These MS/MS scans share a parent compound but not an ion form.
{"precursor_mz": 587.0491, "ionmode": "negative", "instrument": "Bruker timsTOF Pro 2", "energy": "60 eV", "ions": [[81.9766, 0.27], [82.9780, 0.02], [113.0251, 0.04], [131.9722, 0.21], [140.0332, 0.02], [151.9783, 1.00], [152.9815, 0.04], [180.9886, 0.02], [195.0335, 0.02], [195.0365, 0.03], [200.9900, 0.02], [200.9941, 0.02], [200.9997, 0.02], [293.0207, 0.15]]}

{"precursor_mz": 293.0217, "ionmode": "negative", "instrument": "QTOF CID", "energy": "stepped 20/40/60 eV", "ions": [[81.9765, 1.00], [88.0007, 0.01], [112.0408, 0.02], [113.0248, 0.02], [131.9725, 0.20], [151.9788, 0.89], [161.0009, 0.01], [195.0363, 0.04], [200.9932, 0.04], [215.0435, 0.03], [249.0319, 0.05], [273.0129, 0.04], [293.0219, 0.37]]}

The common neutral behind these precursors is 294.0282 from 587.0491 as [2M-H]-; 294.0290 from 293.0217 as [M-H]-.
FORMULA	C10H9F3N2O3S
FRAGMENTS	from the [2M-H]- precursor, 151.9783 C4HF3NS-; 131.9722 C4F2NS-
NAME	2-({[4-(trifluoromethyl)-1,3-thiazol-2-yl]methyl}carbamoyl)cyclopropane-1-carboxylic acid
SMILES	O=C(O)C1CC1C(=O)NCc1nc(C(F)(F)F)cs1
